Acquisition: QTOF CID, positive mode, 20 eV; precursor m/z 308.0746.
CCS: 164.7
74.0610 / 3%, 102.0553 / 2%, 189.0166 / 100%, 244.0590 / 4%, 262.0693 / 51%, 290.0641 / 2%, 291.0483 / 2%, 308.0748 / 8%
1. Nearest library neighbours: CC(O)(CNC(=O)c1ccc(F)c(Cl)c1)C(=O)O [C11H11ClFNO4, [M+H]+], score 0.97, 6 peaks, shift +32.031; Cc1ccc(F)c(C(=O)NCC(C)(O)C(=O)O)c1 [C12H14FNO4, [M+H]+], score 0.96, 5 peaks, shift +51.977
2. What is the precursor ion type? [M+H]+
3. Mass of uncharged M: 307.0668
4. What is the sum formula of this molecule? C12H12F3NO5
5. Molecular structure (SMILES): CC(O)(CNC(=O)c1cccc(OC(F)(F)F)c1)C(=O)O
